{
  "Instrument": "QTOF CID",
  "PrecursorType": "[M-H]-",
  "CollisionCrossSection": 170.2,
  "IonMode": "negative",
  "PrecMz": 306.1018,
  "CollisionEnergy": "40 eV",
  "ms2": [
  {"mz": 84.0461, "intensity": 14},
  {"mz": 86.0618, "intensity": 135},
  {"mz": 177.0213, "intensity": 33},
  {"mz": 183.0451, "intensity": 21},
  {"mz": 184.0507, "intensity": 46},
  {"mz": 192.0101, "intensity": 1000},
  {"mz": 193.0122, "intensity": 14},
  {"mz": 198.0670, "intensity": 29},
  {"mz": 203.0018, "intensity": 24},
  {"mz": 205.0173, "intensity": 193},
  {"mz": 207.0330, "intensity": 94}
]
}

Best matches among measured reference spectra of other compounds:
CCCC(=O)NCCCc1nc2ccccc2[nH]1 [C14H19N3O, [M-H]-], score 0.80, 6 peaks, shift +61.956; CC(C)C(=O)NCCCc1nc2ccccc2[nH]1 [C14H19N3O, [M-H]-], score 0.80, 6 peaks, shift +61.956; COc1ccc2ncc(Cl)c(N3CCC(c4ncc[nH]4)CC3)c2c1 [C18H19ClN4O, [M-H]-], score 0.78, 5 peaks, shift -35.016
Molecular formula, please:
C15H18ClN3O2
Peak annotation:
207.0330 C10H8ClN2O-; 205.0173 C10H6ClN2O-; 177.0213 C9H6ClN2-; 86.0618 C4H8NO-
Which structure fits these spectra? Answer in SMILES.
COc1ccc2ncc(Cl)c(NCC(C)(C)C(N)=O)c2c1
